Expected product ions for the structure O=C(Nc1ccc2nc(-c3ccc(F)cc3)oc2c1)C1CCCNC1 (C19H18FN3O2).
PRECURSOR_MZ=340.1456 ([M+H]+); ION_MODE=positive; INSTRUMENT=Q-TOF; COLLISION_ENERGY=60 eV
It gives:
(80.051 31);(82.066 3);(84.082 100);(92.050 3);(108.044 5);(122.041 9);(123.025 4);(132.068 3);(173.108 5);(184.055 7);(199.067 23);(201.083 8);(201.101 4);(227.062 48);(229.078 62);(241.079 4)
